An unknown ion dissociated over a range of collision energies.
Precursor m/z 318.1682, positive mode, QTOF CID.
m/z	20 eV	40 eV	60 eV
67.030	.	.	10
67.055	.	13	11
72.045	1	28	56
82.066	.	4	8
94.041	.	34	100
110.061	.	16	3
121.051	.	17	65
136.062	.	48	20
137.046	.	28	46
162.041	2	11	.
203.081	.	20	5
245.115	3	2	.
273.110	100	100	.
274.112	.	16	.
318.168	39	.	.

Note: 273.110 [C12H13N6O2+] is the top peak at low CE, replaced by 94.041 [C4H4N3+] once the energy is high.
- What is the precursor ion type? [M+H]+
- Provide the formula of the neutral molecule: C14H19N7O2
- Structure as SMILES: n1c(N)ccnc1-c1noc(C2CCN(C(=O)N(C)C)CC2)n1
